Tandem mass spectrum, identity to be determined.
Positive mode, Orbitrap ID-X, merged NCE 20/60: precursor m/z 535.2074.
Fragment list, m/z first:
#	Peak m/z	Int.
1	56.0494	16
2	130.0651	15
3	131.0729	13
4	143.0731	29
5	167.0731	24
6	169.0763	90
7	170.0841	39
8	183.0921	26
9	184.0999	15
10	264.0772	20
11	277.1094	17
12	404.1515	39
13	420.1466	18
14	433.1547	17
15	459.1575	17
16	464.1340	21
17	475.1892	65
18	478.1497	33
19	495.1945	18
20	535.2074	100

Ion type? [M+H]+. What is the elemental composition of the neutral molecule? C28H25F3N6O2. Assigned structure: COc1ccc(-c2ccc3ncc4c(c3c2)n(-c2ccc(N3CCNCC3)c(C(F)(F)F)c2)c(=O)n4C)cn1.
